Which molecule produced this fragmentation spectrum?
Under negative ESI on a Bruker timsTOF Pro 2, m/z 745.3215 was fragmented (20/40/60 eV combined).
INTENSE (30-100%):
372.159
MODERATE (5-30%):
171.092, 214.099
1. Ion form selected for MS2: [2M-H]-
2. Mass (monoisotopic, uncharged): 373.1651
3. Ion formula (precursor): C40H37N14O2-
4. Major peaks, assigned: 372.159 C20H18N7O-, 214.099 C12H12N3O-, 171.092 C11H11N2-
5. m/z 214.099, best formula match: C12H12N3O-
6. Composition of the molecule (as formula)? C20H19N7O
7. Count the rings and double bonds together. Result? 15
8. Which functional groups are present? amide, benzene ring, pyrazole
9. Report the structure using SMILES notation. Cc1ccc(-n2nc(C(=O)NC(c3ccccc3)c3nnn[nH]3)cc2C)cc1
